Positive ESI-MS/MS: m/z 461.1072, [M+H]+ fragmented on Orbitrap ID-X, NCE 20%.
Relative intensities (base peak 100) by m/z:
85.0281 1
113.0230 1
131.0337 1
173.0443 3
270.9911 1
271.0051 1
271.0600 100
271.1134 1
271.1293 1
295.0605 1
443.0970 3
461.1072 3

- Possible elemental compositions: C19H24Cl2FN4O2P (+0.3 ppm), C18H18FN8O2PS (+0.9 ppm), C22H20O11 (-1.4 ppm), C17H29ClO8S2 (+1.5 ppm), C11H22ClF5N8S2 (-4.0 ppm); 202 CHNOPSFCl formulas within 5 ppm
- Top-ranked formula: C22H20O11
- Natural-product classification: Shikimates and Phenylpropanoids; Flavonoids
- Which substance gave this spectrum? Baicalin methyl ester
- Structure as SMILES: o1c(-c2ccccc2)cc(=O)c2c(O)c(O)c(OC3OC(C(=O)OC)C(O)C(O)C3O)cc12
- Best-known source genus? Scutellaria
